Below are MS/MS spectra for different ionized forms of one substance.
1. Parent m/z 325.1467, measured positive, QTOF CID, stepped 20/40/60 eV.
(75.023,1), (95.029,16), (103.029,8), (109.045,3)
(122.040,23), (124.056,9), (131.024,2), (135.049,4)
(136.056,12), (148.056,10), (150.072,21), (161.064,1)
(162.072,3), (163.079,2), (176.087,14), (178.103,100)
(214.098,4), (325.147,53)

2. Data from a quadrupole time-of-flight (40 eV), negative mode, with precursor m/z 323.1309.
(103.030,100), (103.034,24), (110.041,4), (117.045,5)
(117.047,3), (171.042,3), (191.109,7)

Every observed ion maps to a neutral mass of 324.1394 from 325.1467 as [M+H]+; 324.1382 from 323.1309 as [M-H]-.
Q: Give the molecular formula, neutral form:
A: C18H17FN4O
Q: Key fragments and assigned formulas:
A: from the [M+H]+ precursor, 178.103 C11H13FN+; 176.087 C11H11FN+; 150.072 C9H9FN+; 122.040 C7H5FN+; 95.029 C6H4F+
Q: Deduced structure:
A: N#Cc1ccc(C(=O)NC2CCCN(c3cccc(F)c3)C2)nc1
Q: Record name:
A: 5-cyano-N-[1-(3-fluorophenyl)piperidin-3-yl]pyridine-2-carboxamide
